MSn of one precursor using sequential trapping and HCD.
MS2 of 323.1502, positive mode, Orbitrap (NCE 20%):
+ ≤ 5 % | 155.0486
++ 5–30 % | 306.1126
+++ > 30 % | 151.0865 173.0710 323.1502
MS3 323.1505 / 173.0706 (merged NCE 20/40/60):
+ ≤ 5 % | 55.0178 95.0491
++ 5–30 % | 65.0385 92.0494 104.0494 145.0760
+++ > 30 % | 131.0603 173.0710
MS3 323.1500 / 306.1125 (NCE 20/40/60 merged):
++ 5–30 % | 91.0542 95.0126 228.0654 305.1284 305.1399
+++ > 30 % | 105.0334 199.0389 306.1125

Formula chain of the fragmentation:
C18H19N4O2+, minus C8H10N2O gives C10H9N2O+
C18H19N4O2+, minus CH5 gives C17H14N4O2+
{"adduct": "[M+H]+", "formula": "C18H18N4O2", "smiles": "COc1ccc(C=NNC(=O)CCc2nc3ccccc3[nH]2)cc1"}
